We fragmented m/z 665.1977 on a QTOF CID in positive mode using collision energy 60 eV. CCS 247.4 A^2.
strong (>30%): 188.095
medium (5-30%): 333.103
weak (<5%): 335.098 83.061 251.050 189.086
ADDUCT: [2M+H]+
FORMULA: C15H16N4O3S
GROUPS: aniline nitrogen, sulfonamide, benzene ring, pyridine, imidazole
SMILES: CCc1cc(=O)c2cc(NS(=O)(=O)c3cn(C)cn3)ccc2[nH]1
